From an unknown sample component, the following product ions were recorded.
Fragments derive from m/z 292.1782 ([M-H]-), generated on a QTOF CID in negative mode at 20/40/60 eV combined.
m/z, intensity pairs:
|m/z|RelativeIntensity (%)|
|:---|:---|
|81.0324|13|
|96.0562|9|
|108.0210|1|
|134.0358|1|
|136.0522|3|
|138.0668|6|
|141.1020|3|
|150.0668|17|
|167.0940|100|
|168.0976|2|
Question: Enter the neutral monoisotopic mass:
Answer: 293.1852
Question: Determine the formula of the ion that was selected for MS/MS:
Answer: C14H22N5O2-
Question: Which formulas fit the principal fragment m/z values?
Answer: 167.0940 C7H11N4O-; 150.0668 C7H8N3O-; 96.0562 C4H6N3-
Question: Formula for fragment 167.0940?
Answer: C7H11N4O-
Question: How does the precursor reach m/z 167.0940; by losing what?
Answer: C7H11NO
Question: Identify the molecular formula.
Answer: C14H23N5O2
Question: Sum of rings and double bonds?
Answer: 6
Question: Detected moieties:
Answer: amide; urea; pyrazole
Question: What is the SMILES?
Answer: Cn1ccc(NC(=O)CCNC(=O)NC2CCCCC2)n1
Question: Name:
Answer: 3-[(cyclohexylcarbamoyl)amino]-N-(1-methyl-1H-pyrazol-3-yl)propanamide
